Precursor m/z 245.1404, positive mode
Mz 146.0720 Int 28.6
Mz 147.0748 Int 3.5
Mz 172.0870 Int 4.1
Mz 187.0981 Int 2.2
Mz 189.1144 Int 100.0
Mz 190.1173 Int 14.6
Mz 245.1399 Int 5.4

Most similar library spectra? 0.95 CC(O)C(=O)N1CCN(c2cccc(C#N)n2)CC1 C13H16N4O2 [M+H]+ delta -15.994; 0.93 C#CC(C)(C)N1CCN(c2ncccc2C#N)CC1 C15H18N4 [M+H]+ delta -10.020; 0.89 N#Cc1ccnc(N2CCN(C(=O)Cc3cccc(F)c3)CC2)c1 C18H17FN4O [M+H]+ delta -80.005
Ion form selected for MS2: [M+H]+
Chemical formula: C13H16N4O
What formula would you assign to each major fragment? 189.1144 C10H13N4+; 172.0870 C10H10N3+; 146.0720 C8H8N3+
Structure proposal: CCC(=O)N1CCN(c2cccc(C#N)n2)CC1
MS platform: Bruker timsTOF Pro 2
Which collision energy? 20 eV
CCS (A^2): 158.9
